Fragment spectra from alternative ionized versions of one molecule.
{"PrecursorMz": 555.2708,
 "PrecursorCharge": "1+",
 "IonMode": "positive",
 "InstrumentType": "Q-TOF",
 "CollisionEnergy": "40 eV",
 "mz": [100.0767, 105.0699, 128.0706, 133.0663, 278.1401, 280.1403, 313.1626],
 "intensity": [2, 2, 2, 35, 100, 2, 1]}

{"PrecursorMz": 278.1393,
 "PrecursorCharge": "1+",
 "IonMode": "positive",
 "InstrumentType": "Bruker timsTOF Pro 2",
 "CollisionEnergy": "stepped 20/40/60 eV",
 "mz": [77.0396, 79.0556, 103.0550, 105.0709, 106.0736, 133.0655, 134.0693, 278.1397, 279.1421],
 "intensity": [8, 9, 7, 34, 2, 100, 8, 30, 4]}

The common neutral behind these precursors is 277.1318 from 555.2708 as [2M+H]+; 277.1320 from 278.1393 as [M+H]+.
FORMULA	C15H19NO4
FRAGMENTS	from the [M+H]+ precursor, 133.0655 C9H9O+, 105.0709 C8H9+, 103.0550 C8H7+, 79.0556 C6H7+, 77.0396 C6H5+
NAME	1-(3,4-dimethylbenzoyl)-4-hydroxypiperidine-4-carboxylic acid
SMILES	Cc1ccc(C(=O)N2CCC(O)(C(=O)O)CC2)cc1C
